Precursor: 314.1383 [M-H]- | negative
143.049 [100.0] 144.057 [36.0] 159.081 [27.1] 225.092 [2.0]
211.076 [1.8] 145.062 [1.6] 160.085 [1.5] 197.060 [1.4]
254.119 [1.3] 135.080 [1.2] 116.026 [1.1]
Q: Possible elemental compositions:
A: C13H22ClN5O2 (-2.0 ppm), C10H22FN3O7 (+4.4 ppm), C18H21NO4 (-4.7 ppm), C12H27Cl2N3O2 (-7.8 ppm); 34 CHNOPSFCl formulas within 10 ppm
Q: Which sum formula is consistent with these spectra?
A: C18H21NO4
Q: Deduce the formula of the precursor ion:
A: C18H20NO4-
Q: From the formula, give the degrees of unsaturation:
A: 9
Q: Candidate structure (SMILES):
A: CC(C)c1ccc2occ(C(=O)N3CCC(C(=O)O)CC3)c2c1
Q: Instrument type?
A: Bruker timsTOF Pro 2
Q: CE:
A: 60 eV
Q: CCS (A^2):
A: 185.8
